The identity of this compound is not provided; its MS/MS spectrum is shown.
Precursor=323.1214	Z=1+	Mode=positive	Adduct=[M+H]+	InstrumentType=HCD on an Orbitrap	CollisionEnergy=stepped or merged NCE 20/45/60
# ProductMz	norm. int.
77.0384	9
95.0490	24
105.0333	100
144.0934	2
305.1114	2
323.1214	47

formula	C19H18N2OS
smiles	Cc1cc(C)c(-c2csc(NC(=O)c3ccccc3)n2)c(C)c1
name	INH6
